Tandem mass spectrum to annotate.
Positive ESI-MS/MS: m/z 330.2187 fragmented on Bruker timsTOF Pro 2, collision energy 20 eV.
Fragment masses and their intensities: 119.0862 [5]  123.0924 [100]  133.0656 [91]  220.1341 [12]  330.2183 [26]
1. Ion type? [M+H]+
2. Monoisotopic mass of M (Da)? 329.2103
3. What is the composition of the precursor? C19H28N3O2+
4. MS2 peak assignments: 220.1341 C13H18NO2+, 133.0656 C9H9O+, 123.0924 C7H11N2+
5. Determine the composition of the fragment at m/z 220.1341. C13H18NO2+
6. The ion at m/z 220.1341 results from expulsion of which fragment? C6H10N2
7. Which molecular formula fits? C19H27N3O2
8. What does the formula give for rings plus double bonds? 8
9. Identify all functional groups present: amide; methoxy; benzene ring; pyrazole
10. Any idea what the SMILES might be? Cc1c(CN(CCOC)C(=O)c2ccc(C)c(C)c2)c(C)nn1C
